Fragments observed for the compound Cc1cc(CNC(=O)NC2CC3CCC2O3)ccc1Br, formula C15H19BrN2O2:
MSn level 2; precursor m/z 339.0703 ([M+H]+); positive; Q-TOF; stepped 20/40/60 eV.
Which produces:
77.0390 ... 5 [C6H5+], 78.0468 ... 5 [C6H6+], 79.0545 ... 4 [C6H7+], 97.0653 ... 2 [C6H9O+], 103.0547 ... 9 [C8H7+]
104.0624 ... 15 [C8H8+], 114.0917 ... 9 [C6H12NO+], 182.9807 ... 100 [C8H8Br+], 339.0709 ... 46 [C15H20BrN2O2+]
CCS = 172.3
